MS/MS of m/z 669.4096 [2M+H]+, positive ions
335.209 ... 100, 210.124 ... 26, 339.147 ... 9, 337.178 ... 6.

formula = C17H26N4O3
fragments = 335.209 C17H27N4O3+; 210.124 C10H16N3O2+
smiles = Cc1cc(C(=O)N2CCC(NC(=O)NC3CCCCC3)CC2)on1
instrument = Bruker timsTOF Pro 2
collision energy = 20 eV
ccs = 263.1
